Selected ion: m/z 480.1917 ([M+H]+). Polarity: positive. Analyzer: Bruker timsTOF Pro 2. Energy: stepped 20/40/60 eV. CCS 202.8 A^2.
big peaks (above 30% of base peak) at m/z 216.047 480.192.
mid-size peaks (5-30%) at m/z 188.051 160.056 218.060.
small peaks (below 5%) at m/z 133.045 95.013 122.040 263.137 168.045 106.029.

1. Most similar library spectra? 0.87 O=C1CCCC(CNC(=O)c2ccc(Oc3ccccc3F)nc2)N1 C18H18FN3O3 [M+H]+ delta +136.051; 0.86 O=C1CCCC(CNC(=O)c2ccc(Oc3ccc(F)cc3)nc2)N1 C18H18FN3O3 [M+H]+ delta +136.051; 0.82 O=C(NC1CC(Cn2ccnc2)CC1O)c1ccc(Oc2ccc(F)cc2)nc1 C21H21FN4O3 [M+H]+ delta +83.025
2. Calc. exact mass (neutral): 479.1832
3. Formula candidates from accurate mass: C18H27F6N3O5 (-2.2 ppm), C19H34N3O7PS (-2.3 ppm), C24H25F4N3O3 (+2.5 ppm), C25H35ClNO2PS (+6.2 ppm), C19H39Cl2NO6S (-6.5 ppm); 247 CHNOPSFCl formulas within 10 ppm
4. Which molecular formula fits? C24H25F4N3O3
5. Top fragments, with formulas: 160.056 C7H8F2NO+
6. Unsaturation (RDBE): 12
7. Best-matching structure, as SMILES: O=C(c1ccc(Oc2ccccc2F)nc1)N1CCC(C2CCCN(C(=O)C(F)(F)F)C2)CC1
